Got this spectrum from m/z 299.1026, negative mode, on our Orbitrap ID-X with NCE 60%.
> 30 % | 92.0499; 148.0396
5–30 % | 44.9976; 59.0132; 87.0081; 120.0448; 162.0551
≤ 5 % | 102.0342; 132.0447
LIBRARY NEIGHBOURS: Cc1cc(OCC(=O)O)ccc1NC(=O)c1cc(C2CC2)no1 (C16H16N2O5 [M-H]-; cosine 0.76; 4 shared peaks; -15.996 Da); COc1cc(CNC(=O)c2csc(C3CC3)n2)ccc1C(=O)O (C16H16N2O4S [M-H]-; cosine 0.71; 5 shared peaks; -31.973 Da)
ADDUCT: [M-H]-
CANDIDATE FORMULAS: C11H16F4N2O3 (+0.6 ppm), C10H25N2O2PS2 (+1.2 ppm), C15H19F2O2P (+2.7 ppm), C16H16N2O4 (-3.8 ppm), C9H21N2O7P (+4.1 ppm); 20 CHNOPSFCl formulas within 5 ppm
FORMULA: C16H16N2O4
FRAGMENTS: 148.0396 C8H6NO2-, 120.0448 C7H6NO-, 92.0499 C6H6N-
GROUPS: amide; alcohol; benzene ring
NAME: 2,3-dihydroxy-N,N'-diphenylbutanediamide
SMILES: OC(C(=O)Nc1ccccc1)C(O)C(=O)Nc1ccccc1
